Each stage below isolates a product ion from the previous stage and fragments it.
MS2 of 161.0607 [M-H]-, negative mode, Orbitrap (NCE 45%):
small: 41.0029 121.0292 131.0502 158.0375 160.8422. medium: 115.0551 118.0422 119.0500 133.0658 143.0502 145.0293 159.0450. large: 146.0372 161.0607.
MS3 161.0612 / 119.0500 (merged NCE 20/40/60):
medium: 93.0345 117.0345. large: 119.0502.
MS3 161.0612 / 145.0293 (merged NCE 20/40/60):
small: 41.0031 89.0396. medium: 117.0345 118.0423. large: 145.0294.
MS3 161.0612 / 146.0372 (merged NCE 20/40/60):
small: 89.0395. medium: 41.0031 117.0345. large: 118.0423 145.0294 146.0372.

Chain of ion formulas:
C10H9O2-, minus C2H2O gives C8H7O-
C10H9O2-, minus CH4 gives C9H5O2-
C10H9O2-, minus CH3 gives C9H6O2-
formula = C10H10O2
smiles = O=C1CCCc2c(O)cccc21
name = 5-Hydroxy-1-tetralone
